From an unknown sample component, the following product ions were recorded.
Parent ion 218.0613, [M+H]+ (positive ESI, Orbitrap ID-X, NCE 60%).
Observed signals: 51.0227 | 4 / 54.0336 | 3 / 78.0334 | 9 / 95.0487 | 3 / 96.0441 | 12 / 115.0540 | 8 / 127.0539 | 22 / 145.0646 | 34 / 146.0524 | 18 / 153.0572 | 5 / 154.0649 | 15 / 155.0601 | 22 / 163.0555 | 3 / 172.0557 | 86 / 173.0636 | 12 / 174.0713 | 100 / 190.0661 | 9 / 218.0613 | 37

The [M+H]+ assignment implies a neutral mass of 218.0613 - 1.0073 = 217.0540 Da.
How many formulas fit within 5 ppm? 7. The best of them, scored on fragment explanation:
C12H8FNO2 +0.5 ppm, 94%
C5H8FN7S -2.6 ppm, 19%
C7H9ClFN5 +4.5 ppm, 24%
Second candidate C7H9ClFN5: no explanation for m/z 174.0713. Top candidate C12H8FNO2: C11H9FN+.
Going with C12H8FNO2 here - most fragments fit it, +0.5 ppm off, RDBE 9.
Which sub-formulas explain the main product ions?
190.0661 C11H9FNO+, loss of carbon monoxide (CO)
174.0713 C11H9FN+, loss of carbon dioxide (CO2)
173.0636 C11H8FN+, loss of CHO2
172.0557 C11H7FN+, loss of formic acid (or H2O + CO) (CH2O2)
154.0649 C11H8N+, loss of CHFO2
153.0572 C11H7N+, loss of CH2FO2
95.0487 C6H7O+, loss of C6H2FNO
78.0334 C5H4N+, loss of C7H5FO2
Fragment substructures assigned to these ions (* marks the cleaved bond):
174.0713 *c1ccc(-c2ccncc2)c(F)c1
173.0636 *c1ccc(-c2ccncc2)c(F)c1
172.0557 *c1ccc(-c2ccncc2)c(F)c1
154.0649 *c1ccc(-c2ccncc2)c(*)c1
Pretty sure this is O=C(O)c1ccc(-c2ccncc2)c(F)c1 - formula checks out as C12H8FNO2.
